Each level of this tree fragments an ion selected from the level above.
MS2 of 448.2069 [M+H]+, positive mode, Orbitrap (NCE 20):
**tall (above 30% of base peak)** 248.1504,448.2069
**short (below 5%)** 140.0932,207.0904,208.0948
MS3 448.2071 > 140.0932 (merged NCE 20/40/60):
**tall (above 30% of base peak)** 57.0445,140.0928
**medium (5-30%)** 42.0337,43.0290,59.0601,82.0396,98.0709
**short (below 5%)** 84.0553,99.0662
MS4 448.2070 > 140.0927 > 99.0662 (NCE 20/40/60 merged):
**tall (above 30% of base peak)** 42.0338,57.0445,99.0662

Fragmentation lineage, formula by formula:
C21H25F3N7O+ -(C16H15F3N2O)-> C5H10N5+ -(C2H3N)-> C3H7N4+
1. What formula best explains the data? C21H24F3N7O
2. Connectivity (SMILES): CNc1nc(C)nc(NC2CCCC(C(=O)NCc3ccc(C#N)cc3C(F)(F)F)C2)n1
